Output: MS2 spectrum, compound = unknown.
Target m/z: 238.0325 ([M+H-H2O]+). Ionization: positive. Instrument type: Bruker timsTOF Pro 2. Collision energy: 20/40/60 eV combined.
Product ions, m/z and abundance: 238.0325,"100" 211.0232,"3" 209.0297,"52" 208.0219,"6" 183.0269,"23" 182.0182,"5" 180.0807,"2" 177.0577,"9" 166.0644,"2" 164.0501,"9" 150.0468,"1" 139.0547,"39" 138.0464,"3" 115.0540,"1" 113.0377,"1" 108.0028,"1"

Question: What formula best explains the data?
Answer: C14H9NO2S
Question: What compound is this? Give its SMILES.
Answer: c1cccc(C(=O)O)c1Sc1ccc(C#N)cc1
Question: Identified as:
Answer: 2-[(4-cyanophenyl)sulfanyl]benzoic acid
